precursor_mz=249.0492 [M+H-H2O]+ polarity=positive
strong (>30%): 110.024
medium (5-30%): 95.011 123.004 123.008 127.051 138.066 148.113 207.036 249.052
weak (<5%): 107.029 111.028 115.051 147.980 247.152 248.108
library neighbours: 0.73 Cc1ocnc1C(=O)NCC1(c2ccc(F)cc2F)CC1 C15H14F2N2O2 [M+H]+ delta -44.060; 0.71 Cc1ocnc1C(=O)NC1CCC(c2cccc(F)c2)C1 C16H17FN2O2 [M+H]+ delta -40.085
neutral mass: 266.0514
formula: C9H9F3N2O4
fragments: 207.036 C7H6F3N2O2+, 127.051 C5H7N2O2+, 110.024 C5H4NO2+, 95.011 C3H2F3+
groups: carboxylic acid; amide; trifluoromethyl
name: 4,4,4-trifluoro-3-[(5-methyl-1,2-oxazol-3-yl)formamido]butanoic acid
smiles: Cc1cc(C(=O)NC(CC(=O)O)C(F)(F)F)no1
instrument: Bruker timsTOF Pro 2
collision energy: stepped 20/40/60 eV
